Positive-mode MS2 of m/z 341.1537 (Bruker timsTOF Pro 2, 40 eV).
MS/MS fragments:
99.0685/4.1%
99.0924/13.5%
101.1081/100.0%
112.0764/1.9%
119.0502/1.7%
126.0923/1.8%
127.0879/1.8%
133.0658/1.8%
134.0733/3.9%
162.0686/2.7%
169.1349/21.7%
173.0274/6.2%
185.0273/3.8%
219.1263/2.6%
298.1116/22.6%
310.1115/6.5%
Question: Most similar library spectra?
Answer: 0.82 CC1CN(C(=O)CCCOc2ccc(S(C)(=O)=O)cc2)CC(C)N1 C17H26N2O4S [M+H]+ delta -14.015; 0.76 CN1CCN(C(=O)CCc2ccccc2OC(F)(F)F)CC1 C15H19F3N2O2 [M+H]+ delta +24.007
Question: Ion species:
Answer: [M+H]+
Question: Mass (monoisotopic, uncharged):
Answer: 340.1457
Question: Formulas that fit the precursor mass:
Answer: C16H24N2O4S (+2.2 ppm), C17H25FN2S2 (+6.2 ppm), C13H28N2O4S2 (-7.7 ppm), C11H22F2N6O2S (-8.5 ppm); 60 CHNOPSFCl formulas within 10 ppm
Question: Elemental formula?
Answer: C16H24N2O4S
Question: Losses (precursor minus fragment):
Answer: CH5N (methylamine) to 310.1115
Question: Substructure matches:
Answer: amide; sulfone; tertiary amine; benzene ring; piperazine
Question: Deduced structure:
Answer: CN1CCN(C(=O)CCCOc2ccc(S(C)(=O)=O)cc2)CC1
